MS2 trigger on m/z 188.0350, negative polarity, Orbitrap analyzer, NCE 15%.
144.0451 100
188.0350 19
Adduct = [M-H]-
Neutral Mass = 189.0426
Candidate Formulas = C8H9F2NS (-0.5 ppm), C10H7NO3 (-1.7 ppm), C5H8ClN5O (+2.9 ppm)
Formula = C10H7NO3
Smiles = O=C(O)c1cc(=O)c2ccccc2[nH]1
Name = kynurenic acid
Main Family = Hominidae
